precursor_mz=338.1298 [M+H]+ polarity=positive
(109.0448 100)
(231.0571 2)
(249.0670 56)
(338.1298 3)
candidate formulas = C19H16FN3O2 (-0.4 ppm), C13H24ClN3O3S (-0.5 ppm), C11H18ClF2N7O (-1.2 ppm), C10H19N5O8 (-2.5 ppm), C13H22Cl2FN5 (-3.3 ppm); 31 CHNOPSFCl formulas within 5 ppm
formula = C19H16FN3O2
smiles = c1cccc(N(C)C(=O)c2ccc(=O)n(Cc3ccc(F)cc3)n2)c1
instrument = Orbitrap ID-X
collision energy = 30% (normalized)
